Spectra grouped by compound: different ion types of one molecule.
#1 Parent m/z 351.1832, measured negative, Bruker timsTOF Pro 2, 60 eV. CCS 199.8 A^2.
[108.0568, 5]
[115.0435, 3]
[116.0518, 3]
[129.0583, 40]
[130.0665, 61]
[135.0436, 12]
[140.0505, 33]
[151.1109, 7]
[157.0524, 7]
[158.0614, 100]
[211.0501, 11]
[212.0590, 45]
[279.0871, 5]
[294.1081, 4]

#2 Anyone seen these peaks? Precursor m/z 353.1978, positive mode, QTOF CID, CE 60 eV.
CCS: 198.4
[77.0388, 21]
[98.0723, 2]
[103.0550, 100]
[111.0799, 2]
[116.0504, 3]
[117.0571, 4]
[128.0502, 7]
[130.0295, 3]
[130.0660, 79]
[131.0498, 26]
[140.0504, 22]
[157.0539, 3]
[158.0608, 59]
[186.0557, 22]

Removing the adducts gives 352.1905 from 351.1832 as [M-H]-, 352.1905 from 353.1978 as [M+H]+.
1. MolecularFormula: C20H24N4O2
2. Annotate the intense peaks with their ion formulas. from the [M+H]+ precursor, 186.0557 C11H8NO2+, 158.0608 C10H8NO+, 140.0504 C10H6N+, 130.0660 C9H8N+, 77.0388 C6H5+
3. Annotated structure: Cc1nc(-c2ccco2)ccc1C(=O)Nc1cc(CC(C)(C)C)nn1C
4. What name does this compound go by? N-[3-(2,2-dimethylpropyl)-1-methyl-1H-pyrazol-5-yl]-6-(furan-2-yl)-2-methylpyridine-3-carboxamide
